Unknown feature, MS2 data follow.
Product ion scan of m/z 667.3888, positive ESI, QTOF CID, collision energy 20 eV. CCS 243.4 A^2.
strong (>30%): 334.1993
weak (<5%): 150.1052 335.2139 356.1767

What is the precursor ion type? [2M+H]+
Molecular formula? C15H23N7O2
Which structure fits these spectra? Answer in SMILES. Cn1cc(N2CCCC(n3cc(CN(C)CCO)nn3)C2=O)cn1
